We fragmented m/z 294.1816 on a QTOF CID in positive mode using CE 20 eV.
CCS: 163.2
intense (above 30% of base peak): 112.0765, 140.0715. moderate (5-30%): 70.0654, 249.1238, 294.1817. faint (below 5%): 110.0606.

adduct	[M+H]+
neutral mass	293.1739
precursor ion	C15H24N3O3+
fragments	249.1238 C13H17N2O3+; 140.0715 C7H10NO2+; 112.0765 C6H10NO+; 110.0606 C6H8NO+; 70.0654 C4H8N+
neutral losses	C2H7N (dimethylamine or ethylamine) to 249.1238
diagnostic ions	70.0654 = pyrrolinium (proline/pyrrolidine immonium)
formula	C15H23N3O3
rdbe	6
groups	amide, tertiary amine, pyrrolidine, furan
smiles	CC(=O)N1CCCC1C(=O)NCC(c1ccco1)N(C)C
name	(2S)-1-acetyl-N-[2-(dimethylamino)-2-(furan-2-yl)ethyl]pyrrolidine-2-carboxamide
